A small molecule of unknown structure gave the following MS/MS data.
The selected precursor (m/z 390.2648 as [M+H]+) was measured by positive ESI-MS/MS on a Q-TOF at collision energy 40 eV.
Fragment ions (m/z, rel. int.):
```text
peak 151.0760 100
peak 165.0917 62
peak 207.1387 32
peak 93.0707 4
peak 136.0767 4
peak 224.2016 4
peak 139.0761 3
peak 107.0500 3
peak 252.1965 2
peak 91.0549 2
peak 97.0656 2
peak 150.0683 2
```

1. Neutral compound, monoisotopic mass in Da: 389.2566
2. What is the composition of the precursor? C23H36NO4+
3. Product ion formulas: 207.1387 C13H19O2+; 165.0917 C10H13O2+; 151.0760 C9H11O2+; 136.0767 C8H10NO+; 93.0707 C7H9+
4. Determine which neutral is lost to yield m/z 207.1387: C10H17NO2
5. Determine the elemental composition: C23H35NO4
6. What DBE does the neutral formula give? 7
7. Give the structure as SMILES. CCOC1CC2(CCN(C(=O)C(CC)(CC)c3ccc(OC)c(OC)c3)C2)C1
8. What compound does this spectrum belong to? 2-(3,4-dimethoxyphenyl)-1-{2-ethoxy-6-azaspiro[3.4]octan-6-yl}-2-ethylbutan-1-one
